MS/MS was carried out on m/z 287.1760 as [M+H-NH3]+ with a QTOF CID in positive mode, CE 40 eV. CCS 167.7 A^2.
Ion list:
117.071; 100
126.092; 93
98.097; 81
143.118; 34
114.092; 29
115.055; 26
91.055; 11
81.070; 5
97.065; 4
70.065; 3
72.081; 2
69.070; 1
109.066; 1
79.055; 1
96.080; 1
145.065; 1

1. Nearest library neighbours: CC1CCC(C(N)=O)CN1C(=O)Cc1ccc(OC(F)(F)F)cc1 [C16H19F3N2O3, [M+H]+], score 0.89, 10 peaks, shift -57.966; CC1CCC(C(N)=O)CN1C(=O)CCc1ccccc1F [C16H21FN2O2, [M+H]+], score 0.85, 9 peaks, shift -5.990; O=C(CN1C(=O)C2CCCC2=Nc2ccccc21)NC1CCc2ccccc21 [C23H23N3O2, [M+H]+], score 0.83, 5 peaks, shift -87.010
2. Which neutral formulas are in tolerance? C17H25N3O2 (+2.0 ppm), C15H30NO3P (-3.5 ppm), C14H29N3O2S (-9.2 ppm); 10 CHNOPSFCl formulas within 10 ppm
3. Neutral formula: C17H25N3O2
4. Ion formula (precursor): C17H23N2O2+
5. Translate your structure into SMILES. CC1CCC(C(N)=O)CN1C(=O)CCC(N)c1ccccc1
